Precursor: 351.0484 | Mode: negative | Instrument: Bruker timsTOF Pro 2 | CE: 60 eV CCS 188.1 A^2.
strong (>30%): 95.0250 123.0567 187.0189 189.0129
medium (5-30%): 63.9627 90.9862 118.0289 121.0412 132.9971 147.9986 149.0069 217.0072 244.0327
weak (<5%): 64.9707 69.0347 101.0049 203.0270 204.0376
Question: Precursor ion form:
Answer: [M-H]-
Question: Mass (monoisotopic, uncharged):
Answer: 352.0551
Question: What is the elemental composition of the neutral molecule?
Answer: C15H16N2O4S2
Question: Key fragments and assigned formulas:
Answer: 244.0327 C12H8N2O2S-; 217.0072 C10H5N2O2S-; 189.0129 C9H5N2OS-; 132.9971 C4H5O3S-; 90.9862 C2H3O2S-; 64.9707 HO2S-; 63.9627 O2S-
Question: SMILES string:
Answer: COc1ccc(-c2csc(NC(=O)C3CCS(=O)(=O)C3)n2)cc1
